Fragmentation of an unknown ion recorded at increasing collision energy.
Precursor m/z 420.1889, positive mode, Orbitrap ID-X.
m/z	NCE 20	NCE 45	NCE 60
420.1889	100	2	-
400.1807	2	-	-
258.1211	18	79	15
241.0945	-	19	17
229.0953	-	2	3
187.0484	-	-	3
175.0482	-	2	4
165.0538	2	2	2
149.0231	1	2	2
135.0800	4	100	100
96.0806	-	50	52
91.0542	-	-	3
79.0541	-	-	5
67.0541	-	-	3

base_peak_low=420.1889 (C22H25F3N3O2+); base_peak_high=135.0800 (C9H11O+)
- PRECURSOR_TYPE: [M+H]+
- Predicted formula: C22H24F3N3O2
- Elucidated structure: O(C)c1ccc(CC(=O)N2CCC3CN(c4ccc(C(F)(F)F)cn4)CC32)cc1C
